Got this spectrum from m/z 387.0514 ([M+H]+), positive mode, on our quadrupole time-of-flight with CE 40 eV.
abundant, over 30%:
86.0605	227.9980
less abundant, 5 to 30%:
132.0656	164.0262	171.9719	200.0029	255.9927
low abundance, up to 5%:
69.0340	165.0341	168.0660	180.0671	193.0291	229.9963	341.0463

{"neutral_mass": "386.0436", "precursor_ion": "C16H17Cl2N2O5+", "formula": "C16H16Cl2N2O5", "smiles": "N1(C(=O)C2CCN(c3cc(Cl)ccc3Cl)C2=O)CCOC(C(=O)O)C1"}
